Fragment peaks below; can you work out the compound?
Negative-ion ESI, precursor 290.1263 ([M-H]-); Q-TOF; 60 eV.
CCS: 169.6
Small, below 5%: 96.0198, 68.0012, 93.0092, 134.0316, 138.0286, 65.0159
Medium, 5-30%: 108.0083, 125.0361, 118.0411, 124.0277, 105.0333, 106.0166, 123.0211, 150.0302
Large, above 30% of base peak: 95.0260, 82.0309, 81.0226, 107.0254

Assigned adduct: [M-H]-. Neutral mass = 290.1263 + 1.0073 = 291.1336 Da.
Note: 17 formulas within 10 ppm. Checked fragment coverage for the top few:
C13H17N5O3 +1.5 ppm, 99%
C10H18FN5O4 -2.4 ppm, 96%
C11H22N3O4P -4.2 ppm, 95%
C8H18ClN9O +4.4 ppm, 94%
C11H16F3N5O +9.9 ppm, 99%
Result: C13H17N5O3 (+1.5 ppm, RDBE 8). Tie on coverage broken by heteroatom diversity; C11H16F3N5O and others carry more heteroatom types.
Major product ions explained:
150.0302 C6H4N3O2-, loss of C7H12N2O
125.0361 C5H5N2O2-, loss of C8H11N3O
123.0211 C5H3N2O2-, loss of C8H13N3O
108.0083 C5H2NO2-, loss of C8H14N4O
107.0254 C5H3N2O-, loss of C8H13N3O2
95.0260 C4H3N2O-, loss of C9H13N3O2
82.0309 C4H4NO-, loss of C9H12N4O2
Fragments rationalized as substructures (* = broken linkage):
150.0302 *Cn1nc(C(N)=O)ccc1=O
125.0361 *C(=O)c1ccc(=O)n(*)n1
123.0211 *C(=O)c1ccc(=O)n(*)n1
107.0254 *Cn1nc(*)ccc1=O
The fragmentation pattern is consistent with CC(C)CCc1noc(Cn2nc(C(N)=O)ccc2=O)n1, formula C13H17N5O3.
